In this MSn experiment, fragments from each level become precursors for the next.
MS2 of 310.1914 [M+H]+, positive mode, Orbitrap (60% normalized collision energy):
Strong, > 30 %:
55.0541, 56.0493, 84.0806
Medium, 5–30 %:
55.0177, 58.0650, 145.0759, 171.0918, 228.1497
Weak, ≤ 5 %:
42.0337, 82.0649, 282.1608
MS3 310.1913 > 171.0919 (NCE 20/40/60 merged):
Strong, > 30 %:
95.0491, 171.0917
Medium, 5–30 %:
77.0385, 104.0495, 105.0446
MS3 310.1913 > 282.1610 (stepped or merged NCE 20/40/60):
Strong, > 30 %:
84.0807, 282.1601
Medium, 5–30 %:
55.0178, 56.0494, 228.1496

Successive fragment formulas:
C19H24N3O+ -(C8H13NO)-> C11H11N2+
C19H24N3O+ -(C2H4)-> C17H20N3O+
FORMULA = C19H23N3O
SMILES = O=C(C1CCC1)N1CCC(c2cnn(-c3ccccc3)c2)CC1
NAME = 1-CYCLOBUTANECARBONYL-4-(1-PHENYL-1H-PYRAZOL-4-YL)PIPERIDINE
